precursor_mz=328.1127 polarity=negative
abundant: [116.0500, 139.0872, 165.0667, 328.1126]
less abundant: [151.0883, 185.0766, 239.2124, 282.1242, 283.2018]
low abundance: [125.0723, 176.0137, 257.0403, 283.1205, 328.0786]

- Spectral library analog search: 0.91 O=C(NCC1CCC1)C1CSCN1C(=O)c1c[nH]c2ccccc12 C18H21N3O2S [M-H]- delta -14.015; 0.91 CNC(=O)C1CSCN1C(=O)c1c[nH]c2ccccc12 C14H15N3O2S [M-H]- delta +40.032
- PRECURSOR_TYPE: [M-H]-
- Suggest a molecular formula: C17H19N3O2S
- What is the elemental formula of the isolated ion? C17H18N3O2S-
- Loss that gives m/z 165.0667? C9H9NS
- Output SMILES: O=C(NCC1CC1)C1CSCN1C(=O)c1c[nH]c2ccccc12
- Name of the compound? N-(cyclopropylmethyl)-3-(1H-indole-3-carbonyl)-1,3-thiazolidine-4-carboxamide
- Which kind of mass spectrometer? Bruker timsTOF Pro 2
- CE: 20/40/60 eV combined
- CCS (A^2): 184.1
